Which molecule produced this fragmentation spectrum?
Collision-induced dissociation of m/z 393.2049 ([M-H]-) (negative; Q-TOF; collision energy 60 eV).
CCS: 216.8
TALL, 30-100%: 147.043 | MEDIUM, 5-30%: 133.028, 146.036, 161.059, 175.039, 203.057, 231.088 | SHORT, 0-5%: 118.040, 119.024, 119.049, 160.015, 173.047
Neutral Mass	394.2117
Precursor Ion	C21H25N6O2-
Fragments	231.088 C11H11N4O2-, 203.057 C9H7N4O2-, 146.036 C7H4N3O-
Formula	C21H26N6O2
Rdbe	12
Groups	amide, phenol, tertiary amine, aniline nitrogen, benzene ring, pyridine, piperazine
Smiles	N(CC(C)N1CCN(c2ccccc2)CC1)C(=O)c1cnc2c(cnn2C)c1O
